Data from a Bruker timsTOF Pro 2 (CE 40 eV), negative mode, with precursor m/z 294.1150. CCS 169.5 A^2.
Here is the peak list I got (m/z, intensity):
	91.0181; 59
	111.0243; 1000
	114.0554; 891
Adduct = [M-H]-
Neutral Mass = 295.1220
Formula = C15H18FNO4
Rdbe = 7
Smiles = O=C(O)C1CCCN1C(=O)CCCOc1ccccc1F
